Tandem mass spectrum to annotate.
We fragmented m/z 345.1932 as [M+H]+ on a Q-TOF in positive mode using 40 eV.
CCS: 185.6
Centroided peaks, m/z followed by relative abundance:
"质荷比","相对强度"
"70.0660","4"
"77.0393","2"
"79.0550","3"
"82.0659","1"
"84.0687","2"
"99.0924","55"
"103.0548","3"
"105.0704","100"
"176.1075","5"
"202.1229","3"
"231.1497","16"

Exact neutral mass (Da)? 344.1848. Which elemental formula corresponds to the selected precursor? C18H25N4O3+. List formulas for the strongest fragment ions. 231.1497 C14H19N2O+, 176.1075 C11H14NO+, 105.0704 C8H9+, 99.0924 C5H11N2+, 70.0660 C4H8N+. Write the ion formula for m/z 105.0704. C8H9+. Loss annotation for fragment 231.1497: C4H6N2O2. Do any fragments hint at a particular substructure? 77.0393 = phenyl. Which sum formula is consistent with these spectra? C18H24N4O3. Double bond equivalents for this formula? 9. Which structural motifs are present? amide; methoxy; tertiary amine; benzene ring; piperazine. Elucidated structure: c1ccccc1C(C)C(=O)N1CCN(Cc2nc(COC)no2)CC1.
